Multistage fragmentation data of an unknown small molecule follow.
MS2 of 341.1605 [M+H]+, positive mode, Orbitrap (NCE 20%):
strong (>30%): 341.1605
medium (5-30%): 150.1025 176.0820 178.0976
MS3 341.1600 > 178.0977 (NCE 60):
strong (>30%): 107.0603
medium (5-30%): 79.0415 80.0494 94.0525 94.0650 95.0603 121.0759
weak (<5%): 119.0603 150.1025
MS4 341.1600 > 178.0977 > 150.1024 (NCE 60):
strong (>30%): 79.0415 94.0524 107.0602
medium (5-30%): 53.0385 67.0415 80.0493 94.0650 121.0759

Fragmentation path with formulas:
C18H21N4O3+ -(C9H9NO2)-> C9H12N3O+ -(CO)-> C8H12N3+
formula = C18H20N4O3
smiles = CCOc1ccc(NC(=O)N2CCN(c3cccnc3)C(=O)C2)cc1
